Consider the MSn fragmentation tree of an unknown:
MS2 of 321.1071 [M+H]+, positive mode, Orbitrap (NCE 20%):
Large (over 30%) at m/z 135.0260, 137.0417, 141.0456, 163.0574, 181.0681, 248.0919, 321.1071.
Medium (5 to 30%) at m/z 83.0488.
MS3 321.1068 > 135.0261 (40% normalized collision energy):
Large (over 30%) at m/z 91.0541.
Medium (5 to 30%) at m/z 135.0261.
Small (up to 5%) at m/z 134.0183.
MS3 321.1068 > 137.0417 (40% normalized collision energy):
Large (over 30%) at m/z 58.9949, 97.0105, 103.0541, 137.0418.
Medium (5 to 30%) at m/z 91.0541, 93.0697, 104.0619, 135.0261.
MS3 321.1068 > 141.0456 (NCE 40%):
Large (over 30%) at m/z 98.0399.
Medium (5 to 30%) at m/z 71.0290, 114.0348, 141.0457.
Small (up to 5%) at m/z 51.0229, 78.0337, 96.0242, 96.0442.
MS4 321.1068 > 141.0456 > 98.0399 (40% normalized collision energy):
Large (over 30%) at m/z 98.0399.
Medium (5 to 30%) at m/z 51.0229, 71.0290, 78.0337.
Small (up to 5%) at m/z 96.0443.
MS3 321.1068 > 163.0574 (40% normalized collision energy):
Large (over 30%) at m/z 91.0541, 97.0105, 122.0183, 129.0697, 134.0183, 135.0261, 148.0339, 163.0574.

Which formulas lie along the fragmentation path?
C16H18FN2O2S+ -(C8H11FN2O2)-> C8H7S+
C16H18FN2O2S+ -(C8H9FN2O2)-> C8H9S+
C16H18FN2O2S+ -(C10H12OS)-> C6H6FN2O+ -(CHNO)-> C5H5FN+
C16H18FN2O2S+ -(C6H7FN2O2)-> C10H11S+
Formula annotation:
C16H17FN2O2S
Assigned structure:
O=C(NC(c1cccs1)C1CCOCC1)c1cncc(F)c1
